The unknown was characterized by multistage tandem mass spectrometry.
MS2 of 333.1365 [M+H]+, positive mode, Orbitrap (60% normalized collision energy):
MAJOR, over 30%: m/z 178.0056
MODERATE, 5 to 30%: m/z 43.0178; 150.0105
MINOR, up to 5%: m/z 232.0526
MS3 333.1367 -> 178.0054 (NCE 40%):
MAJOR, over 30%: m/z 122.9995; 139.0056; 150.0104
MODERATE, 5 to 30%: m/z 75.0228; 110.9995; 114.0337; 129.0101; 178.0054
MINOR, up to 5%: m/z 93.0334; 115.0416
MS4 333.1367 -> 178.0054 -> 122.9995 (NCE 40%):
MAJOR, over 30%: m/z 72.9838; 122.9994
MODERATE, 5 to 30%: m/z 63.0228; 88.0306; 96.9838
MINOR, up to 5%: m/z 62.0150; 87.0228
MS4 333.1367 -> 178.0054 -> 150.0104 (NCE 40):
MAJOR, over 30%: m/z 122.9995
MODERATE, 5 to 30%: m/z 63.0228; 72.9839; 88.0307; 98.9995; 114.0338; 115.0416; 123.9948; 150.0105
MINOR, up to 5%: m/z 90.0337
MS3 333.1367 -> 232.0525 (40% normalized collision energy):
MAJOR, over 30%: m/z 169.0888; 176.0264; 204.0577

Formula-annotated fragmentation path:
C18H22ClN2O2+ -(C9H17NO)-> C9H5ClNO+ -(C2HNO)-> C7H4Cl+
C18H22ClN2O2+ -(C9H17NO)-> C9H5ClNO+ -(CO)-> C8H5ClN+
1. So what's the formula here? C18H21ClN2O2
2. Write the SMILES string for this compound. Cc1onc(-c2ccccc2Cl)c1C(=O)N1CC(C)CC(C)C1
